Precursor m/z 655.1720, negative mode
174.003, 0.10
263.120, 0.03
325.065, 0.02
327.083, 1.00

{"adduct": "[2M-H]-", "formula": "C14H17FN2O4S", "fragments": "174.003 C6H5FNO2S-", "smiles": "NS(=O)(=O)c1ccc(F)c(C(=O)N2CCCC23CCOC3)c1", "instrument": "Bruker timsTOF Pro 2", "collision_energy": "60 eV", "ccs": "237.3"}
